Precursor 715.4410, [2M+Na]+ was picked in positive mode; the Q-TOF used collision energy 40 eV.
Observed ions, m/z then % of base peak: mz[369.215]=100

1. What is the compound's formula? C20H30N2O3
